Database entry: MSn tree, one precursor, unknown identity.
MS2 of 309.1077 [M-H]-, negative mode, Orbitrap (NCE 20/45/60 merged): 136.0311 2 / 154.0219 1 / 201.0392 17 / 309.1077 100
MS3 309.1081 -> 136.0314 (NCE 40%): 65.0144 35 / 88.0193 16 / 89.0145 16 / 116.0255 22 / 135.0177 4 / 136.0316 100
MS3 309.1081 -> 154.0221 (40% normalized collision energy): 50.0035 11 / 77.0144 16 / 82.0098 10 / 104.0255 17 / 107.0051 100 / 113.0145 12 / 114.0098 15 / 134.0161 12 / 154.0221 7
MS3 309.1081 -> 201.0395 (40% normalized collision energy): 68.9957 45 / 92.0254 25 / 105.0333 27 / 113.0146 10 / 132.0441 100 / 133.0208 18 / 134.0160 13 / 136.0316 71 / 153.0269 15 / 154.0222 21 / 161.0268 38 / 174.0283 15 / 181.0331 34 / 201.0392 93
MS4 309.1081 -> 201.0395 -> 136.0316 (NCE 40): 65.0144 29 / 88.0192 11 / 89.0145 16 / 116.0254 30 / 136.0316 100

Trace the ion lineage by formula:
C13H12F3N6- -(C6H8N2)-> C7H4F3N4-
Formula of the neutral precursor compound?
C13H13F3N6
Tentative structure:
Cn1cc(CCNc2nccn3nc(C(F)(F)F)cc23)cn1
